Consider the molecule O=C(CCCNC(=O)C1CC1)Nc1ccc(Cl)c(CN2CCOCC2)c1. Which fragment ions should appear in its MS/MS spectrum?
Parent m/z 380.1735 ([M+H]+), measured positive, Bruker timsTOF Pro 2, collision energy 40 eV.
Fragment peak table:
strong (>30%): 140.0266 [C7H7ClN+] 208.0535 [C11H11ClNO+]
medium (5-30%): 86.0610 [C4H8NO+] 69.0344 [C4H5O+] 207.0689 [C11H12ClN2+] 180.0581 [C10H11ClN+] 250.1000 [C14H17ClNO+] 225.0794 [C11H14ClN2O+] 295.1209 [C15H20ClN2O2+] 227.0953 [C11H16ClN2O+] 145.0889 [C10H11N+]
weak (<5%): 142.0424 [C7H9ClN+] 166.0425 [C9H9ClN+] 293.1052 [C15H18ClN2O2+] 112.0396 [C5H6NO2+] 84.0454 [C4H6NO+]
Ion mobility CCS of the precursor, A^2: 182.8
